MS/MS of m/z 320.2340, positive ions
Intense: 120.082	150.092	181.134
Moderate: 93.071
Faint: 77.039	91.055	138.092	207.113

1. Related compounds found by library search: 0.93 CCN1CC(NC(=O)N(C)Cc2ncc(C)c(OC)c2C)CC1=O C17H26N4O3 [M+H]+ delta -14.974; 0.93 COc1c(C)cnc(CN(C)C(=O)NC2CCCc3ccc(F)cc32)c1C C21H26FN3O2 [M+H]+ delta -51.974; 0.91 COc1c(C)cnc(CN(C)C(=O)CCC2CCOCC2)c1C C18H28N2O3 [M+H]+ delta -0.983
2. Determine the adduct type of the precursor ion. [M+H]+
3. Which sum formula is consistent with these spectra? C18H29N3O2
4. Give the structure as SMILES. C1CCCCC(NC(=O)N(C)Cc2ncc(C)c(OC)c2C)C1
5. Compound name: 1-cycloheptyl-3-[(4-methoxy-3,5-dimethylpyridin-2-yl)methyl]-3-methylurea
6. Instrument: Bruker timsTOF Pro 2
7. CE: 40 eV
8. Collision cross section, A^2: 185.4
